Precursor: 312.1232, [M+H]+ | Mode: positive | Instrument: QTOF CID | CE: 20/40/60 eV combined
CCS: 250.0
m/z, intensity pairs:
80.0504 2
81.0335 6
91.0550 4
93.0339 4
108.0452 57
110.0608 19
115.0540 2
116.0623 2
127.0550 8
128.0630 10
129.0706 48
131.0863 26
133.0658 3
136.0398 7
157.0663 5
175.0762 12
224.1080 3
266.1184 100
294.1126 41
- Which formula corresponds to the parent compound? C18H17NO4
- Enter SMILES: O=C(CC1(C(=O)O)Cc2ccccc2C1)Nc1ccc(O)cc1
- Molecule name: 2-{[(4-hydroxyphenyl)carbamoyl]methyl}-2,3-dihydro-1H-indene-2-carboxylic acid
